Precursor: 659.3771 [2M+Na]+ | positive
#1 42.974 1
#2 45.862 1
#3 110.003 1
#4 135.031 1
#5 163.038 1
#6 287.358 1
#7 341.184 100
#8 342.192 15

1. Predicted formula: C18H26N2O3
2. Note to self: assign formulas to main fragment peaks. 341.184 C18H26N2NaO3+
3. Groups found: amide; tertiary amine; benzene ring; piperidine
4. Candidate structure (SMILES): C1CCCC(CN(C)C)N1C(=O)CCc1cccc2c1OCO2
5. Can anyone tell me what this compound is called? 3-(1,3-dioxaindan-4-yl)-1-{2-[(dimethylamino)methyl]piperidin-1-yl}propan-1-one
6. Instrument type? Bruker timsTOF Pro 2
7. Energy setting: 60 eV
8. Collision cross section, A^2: 244.0
